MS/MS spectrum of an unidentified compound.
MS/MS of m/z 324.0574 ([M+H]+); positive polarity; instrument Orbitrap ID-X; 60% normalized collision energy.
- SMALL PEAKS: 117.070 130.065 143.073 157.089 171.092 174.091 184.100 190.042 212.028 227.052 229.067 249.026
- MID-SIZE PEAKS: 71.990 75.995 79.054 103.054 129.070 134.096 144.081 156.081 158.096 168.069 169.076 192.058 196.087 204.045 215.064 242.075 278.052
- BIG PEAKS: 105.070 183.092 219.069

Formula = C14H14ClN3O2S
Groups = carboxylic acid, aniline nitrogen, thioether, benzene ring, pyrimidine, aryl chloride
Smiles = Cc1cccc(Nc2cc(Cl)nc(SCC(=O)O)n2)c1C
Name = Pirinixic acid
